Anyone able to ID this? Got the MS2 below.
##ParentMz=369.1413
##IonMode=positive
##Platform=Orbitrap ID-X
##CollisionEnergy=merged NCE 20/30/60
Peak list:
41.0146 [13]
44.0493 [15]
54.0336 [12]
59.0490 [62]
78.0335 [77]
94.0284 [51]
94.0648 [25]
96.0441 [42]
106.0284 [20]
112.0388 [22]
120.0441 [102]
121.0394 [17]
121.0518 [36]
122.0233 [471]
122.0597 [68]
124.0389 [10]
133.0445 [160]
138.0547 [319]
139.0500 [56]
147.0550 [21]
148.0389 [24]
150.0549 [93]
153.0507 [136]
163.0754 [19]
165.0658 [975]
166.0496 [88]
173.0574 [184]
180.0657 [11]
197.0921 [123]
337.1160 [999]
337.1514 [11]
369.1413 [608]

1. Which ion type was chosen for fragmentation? [M+H]+
2. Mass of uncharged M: 368.1348
3. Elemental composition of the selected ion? C18H20F3N2O3+
4. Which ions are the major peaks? 337.1160 C17H16F3N2O2+; 197.0921 C9H13N2O3+; 173.0574 C9H8F3+; 165.0658 C8H9N2O2+; 153.0507 C9H7F2+; 138.0547 C7H8NO2+; 133.0445 C9H6F+; 122.0233 C6H4NO2+
5. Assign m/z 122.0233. C6H4NO2+
6. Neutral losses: CH4O (methanol) to 337.1160
7. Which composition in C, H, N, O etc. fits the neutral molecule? C18H19F3N2O3
8. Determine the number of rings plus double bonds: 9
9. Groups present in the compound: amide, methoxy, benzene ring, pyridine, trifluoromethyl
10. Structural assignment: C(=O)(NC(C)c1cccc(C(F)(F)F)c1)c1ccc(=O)n(CCOC)c1
